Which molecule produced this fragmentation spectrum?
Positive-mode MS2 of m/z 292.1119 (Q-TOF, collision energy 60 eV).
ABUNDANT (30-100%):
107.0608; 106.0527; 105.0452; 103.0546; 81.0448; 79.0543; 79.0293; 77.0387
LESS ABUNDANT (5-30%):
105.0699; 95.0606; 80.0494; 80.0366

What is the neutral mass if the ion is [M+H]+? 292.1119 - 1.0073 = 291.1046 Da.
36 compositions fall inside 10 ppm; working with C14H17N3O2S (+1.6 ppm; RDBE 8).
Product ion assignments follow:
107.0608 C6H7N2+, loss of C8H11NO2S
106.0527 C6H6N2+, loss of C8H12NO2S
105.0452 C6H5N2+, loss of C8H13NO2S
103.0546 C8H7+, loss of C6H11N3O2S
81.0448 C4H5N2+, loss of C10H13NO2S
80.0366 C4H4N2+, loss of C10H14NO2S
79.0543 C6H7+, loss of C8H11N3O2S
79.0293 C4H3N2+, loss of C10H15NO2S
77.0387 C6H5+, loss of C8H13N3O2S; phenyl
Fragment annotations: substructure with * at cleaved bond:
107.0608 *C(C)c1cnccn1
106.0527 *C(C)c1cnccn1
105.0452 *C(C)c1cnccn1
103.0546 *c1ccccc1CC
Final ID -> CCc1ccccc1S(=O)(=O)NC(C)c1cnccn1 | C14H17N3O2S
